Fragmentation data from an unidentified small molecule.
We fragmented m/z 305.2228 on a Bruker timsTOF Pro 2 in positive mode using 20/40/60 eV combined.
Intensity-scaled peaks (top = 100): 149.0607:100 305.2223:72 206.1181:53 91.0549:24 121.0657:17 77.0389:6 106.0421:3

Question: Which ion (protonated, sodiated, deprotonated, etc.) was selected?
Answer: [M+H]+
Question: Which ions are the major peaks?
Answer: 206.1181 C12H16NO2+, 149.0607 C9H9O2+, 121.0657 C8H9O+, 91.0549 C7H7+, 77.0389 C6H5+
Question: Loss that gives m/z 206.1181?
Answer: C6H13N
Question: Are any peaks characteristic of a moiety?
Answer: 77.0389 = phenyl
Question: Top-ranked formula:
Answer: C18H28N2O2
Question: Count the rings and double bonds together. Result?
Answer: 6
Question: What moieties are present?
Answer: amide; methoxy; tertiary amine; benzene ring; piperidine
Question: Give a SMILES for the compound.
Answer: COc1cc(C(=O)NCCCN2CCCCC2C)ccc1C
